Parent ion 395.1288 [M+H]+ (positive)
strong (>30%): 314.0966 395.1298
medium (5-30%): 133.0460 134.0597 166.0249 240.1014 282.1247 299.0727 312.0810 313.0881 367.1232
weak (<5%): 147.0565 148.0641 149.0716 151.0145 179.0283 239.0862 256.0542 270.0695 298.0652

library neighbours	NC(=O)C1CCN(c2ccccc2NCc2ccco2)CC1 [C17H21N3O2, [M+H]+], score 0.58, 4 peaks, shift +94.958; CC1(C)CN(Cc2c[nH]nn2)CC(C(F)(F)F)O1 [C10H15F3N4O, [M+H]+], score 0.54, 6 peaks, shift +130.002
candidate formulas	C19H18N6O2S (+0.8 ppm), C11H19F5N6O2S (+1.2 ppm), C14H19ClN10S (+3.0 ppm), C11H23FN2O12 (-5.0 ppm); 175 CHNOPSFCl formulas within 10 ppm
formula	C19H18N6O2S
fragments	314.0966 C16H16N3O2S+, 312.0810 C16H14N3O2S+, 298.0652 C15H12N3O2S+, 282.1247 C16H16N3O2+, 270.0695 C14H12N3OS+
smiles	COc1ccc(-c2nnc(SCc3c[nH]nn3)n2-c2ccc(OC)cc2)cc1
name	3,4-bis(4-methoxyphenyl)-5-{[(1H-1,2,3-triazol-4-yl)methyl]sulfanyl}-4H-1,2,4-triazole
instrument	Bruker timsTOF Pro 2
collision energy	20/40/60 eV combined
ccs	197.1
